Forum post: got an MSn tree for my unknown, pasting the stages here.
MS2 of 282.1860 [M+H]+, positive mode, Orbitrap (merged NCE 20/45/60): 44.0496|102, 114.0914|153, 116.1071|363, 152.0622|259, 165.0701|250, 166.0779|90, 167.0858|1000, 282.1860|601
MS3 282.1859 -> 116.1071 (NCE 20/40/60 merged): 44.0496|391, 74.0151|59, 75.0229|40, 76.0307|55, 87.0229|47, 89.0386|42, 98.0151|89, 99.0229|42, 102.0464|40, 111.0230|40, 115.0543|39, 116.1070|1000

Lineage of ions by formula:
C19H24NO+ -(C13H10)-> C6H14NO+
Which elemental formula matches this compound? C19H23NO
Compound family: Benzenoids > Benzene and substituted derivatives > Diphenylmethanes
So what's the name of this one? diphenylpyraline
Deduced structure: CN1CCC(OC(c2ccccc2)c2ccccc2)CC1
